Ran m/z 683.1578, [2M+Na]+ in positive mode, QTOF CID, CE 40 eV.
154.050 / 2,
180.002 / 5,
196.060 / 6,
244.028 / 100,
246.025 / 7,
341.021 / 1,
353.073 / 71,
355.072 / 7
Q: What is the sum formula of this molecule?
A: C17H15FN2O2S
